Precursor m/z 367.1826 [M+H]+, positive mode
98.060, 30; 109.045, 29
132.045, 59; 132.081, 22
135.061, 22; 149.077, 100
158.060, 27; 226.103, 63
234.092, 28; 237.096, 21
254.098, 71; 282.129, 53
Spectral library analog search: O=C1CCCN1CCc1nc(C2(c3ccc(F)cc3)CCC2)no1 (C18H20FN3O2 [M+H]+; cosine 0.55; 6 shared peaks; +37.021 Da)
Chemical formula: C22H23FN2O2
Can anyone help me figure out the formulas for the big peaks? 254.098 C16H13FNO+; 226.103 C15H13FN+; 149.077 C10H10F+
Marker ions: 109.045 = fluorobenzyl
What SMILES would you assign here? O=C1CCCN1Cc1cccc(NC(=O)C2(c3cccc(F)c3)CCC2)c1
Which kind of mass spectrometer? Bruker timsTOF Pro 2
Which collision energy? 40 eV
CCS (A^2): 189.6
